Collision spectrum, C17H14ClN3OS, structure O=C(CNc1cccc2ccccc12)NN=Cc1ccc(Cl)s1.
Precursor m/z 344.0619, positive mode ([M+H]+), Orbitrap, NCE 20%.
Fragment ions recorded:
over 30%: 156.080 [C11H10N+] 184.075 [C12H10NO+] 160.993 [C5H6ClN2S+] | 5 to 30%: 181.076 [C12H9N2+] 326.051 [C17H13ClN3S+] 344.060 [C17H15ClN3OS+] 145.982 [C5H5ClNS+] | up to 5%: 143.073 [C10H9N+] 200.988 [C7H6ClN2OS+]
